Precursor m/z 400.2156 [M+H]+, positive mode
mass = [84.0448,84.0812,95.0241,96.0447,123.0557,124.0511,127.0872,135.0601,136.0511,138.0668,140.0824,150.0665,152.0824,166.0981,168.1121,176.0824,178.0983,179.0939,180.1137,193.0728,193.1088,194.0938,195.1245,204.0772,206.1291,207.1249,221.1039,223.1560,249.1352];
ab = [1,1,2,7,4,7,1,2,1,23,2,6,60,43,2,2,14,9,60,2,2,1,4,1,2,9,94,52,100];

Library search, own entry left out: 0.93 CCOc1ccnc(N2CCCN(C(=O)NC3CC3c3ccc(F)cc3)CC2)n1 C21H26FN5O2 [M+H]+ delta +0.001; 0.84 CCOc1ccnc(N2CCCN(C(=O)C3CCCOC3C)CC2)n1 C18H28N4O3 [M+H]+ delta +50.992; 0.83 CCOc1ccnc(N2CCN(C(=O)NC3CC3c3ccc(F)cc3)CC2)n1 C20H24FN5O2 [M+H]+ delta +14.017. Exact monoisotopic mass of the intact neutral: 399.2071. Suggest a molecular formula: C21H26FN5O2. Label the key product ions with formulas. 249.1352 C12H17N4O2+, 221.1039 C10H13N4O2+, 180.1137 C9H14N3O+, 150.0665 C7H8N3O+, 96.0447 C5H6NO+. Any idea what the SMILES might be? C1CN(C(=O)NC2CC2c2cccc(F)c2)CCCN1c1nccc(OCC)n1. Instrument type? Bruker timsTOF Pro 2. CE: 40 eV. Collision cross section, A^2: 189.6.
